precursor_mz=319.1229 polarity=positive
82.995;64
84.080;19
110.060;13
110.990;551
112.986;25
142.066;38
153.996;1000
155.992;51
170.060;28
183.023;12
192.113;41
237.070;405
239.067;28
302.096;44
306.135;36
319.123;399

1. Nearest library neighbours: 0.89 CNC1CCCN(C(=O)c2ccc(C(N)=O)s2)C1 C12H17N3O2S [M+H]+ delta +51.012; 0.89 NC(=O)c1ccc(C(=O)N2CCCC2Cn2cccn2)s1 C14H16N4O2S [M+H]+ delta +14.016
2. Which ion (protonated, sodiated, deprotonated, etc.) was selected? [M+H]+
3. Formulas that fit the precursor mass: C15H18N4O2S (+1.8 ppm), C12H25ClFO4P (-2.1 ppm), C7H23ClN8S2 (-6.1 ppm), C14H23Cl2F3 (+8.6 ppm); 58 CHNOPSFCl formulas within 10 ppm
4. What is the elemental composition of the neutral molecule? C15H18N4O2S
5. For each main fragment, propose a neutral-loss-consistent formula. 237.070 C11H13N2O2S+, 153.996 C6H4NO2S+, 110.990 C5H3OS+
6. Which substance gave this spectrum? 5-[3-(4-methyl-1H-pyrazol-1-yl)piperidine-1-carbonyl]thiophene-2-carboxamide
7. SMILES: Cc1cnn(C2CCCN(C(=O)c3ccc(C(N)=O)s3)C2)c1
8. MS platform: Bruker timsTOF Pro 2
9. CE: stepped 20/40/60 eV
10. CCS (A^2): 175.4
